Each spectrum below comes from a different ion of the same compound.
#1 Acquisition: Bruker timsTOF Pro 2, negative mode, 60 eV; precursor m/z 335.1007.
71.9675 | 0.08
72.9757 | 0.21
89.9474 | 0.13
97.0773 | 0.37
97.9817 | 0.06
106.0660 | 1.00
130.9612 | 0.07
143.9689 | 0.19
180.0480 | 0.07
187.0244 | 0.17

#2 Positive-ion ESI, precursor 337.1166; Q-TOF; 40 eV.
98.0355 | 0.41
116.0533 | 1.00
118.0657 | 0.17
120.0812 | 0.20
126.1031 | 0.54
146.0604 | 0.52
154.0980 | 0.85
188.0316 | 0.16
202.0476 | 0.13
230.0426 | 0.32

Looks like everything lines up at 336.1080 from 335.1007 as [M-H]-; 336.1093 from 337.1166 as [M+H]+ neutral.
Q: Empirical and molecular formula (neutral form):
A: C15H20N4OS2
Q: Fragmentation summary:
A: from the [M-H]- precursor, 180.0480 C9H10NOS-, 143.9689 C3H2N3S2-, 106.0660 C7H8N-, 72.9757 C2HOS-, 71.9675 C2OS-
Q: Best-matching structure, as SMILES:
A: S(CC(=O)Nc1ccccc1C)c1nnc(NCC(C)C)s1
